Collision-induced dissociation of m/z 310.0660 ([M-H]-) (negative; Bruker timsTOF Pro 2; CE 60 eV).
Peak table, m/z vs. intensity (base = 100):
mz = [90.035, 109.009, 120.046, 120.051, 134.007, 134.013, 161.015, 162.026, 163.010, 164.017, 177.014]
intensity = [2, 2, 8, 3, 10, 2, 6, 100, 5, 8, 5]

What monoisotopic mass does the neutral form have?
311.0728
Candidate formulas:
C16H13N3O2S (+1.4 ppm), C13H17ClF3NS (+3.4 ppm), C16H10FN3O3 (+8.5 ppm), C14H12F3N3S (+9.2 ppm); 58 CHNOPSFCl formulas within 10 ppm
Determine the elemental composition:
C16H13N3O2S
Note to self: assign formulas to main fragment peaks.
177.014 C8H5N2OS-; 162.026 C8H6N2S-; 134.007 C7H4NS-; 120.046 C7H6NO-
Inferred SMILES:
Cc1ccc2nc(NC(=O)c3ccc(C(N)=O)cc3)sc2c1
